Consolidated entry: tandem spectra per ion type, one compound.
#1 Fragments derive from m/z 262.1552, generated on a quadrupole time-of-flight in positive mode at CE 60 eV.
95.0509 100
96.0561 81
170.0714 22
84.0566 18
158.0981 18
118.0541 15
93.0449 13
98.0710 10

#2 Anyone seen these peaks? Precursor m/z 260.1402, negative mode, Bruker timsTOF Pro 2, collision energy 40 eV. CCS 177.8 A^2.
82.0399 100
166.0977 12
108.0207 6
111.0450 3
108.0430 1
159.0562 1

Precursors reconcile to 261.1479 from 262.1552 as [M+H]+; 261.1475 from 260.1402 as [M-H]-.
1. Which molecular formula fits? C14H19N3O2
2. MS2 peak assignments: from the [M-H]- precursor, 166.0977 C8H12N3O-; 108.0207 C4H2N3O-; 82.0399 C3H4N3-
3. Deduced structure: Cc1ccc(Cn2nccc2NC(=O)CC(C)C)o1
4. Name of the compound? 3-methyl-N-{1-[(5-methylfuran-2-yl)methyl]-1H-pyrazol-5-yl}butanamide
